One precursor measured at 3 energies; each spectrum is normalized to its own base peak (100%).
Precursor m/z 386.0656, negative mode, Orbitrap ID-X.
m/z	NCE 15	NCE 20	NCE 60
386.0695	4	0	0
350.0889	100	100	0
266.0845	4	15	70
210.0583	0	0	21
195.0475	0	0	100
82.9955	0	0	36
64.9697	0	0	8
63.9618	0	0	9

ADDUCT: [M+Cl]-
FORMULA: C17H21NO3S2
SMILES: CC(O)(CNS(=O)(=O)c1ccc2c(c1)CCCC2)c1cccs1
